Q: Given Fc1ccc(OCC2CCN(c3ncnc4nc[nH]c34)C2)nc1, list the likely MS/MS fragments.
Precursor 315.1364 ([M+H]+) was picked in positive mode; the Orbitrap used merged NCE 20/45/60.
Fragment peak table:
m/z 56.049 24 <C3H6N+> / 67.054 44 <C5H7+> / 119.035 39 <C5H3N4+> / 121.051 34 <C5H5N4+> / 136.062 51 <C5H6N5+> / 148.062 570 <C6H6N5+> / 160.062 24 <C7H6N5+> / 174.078 322 <C8H8N5+> / 185.082 31 <C10H9N4+> / 200.093 22 <C10H10N5+> / 202.109 428 <C10H12N5+> / 315.136 1000 <C15H16FN6O+>.
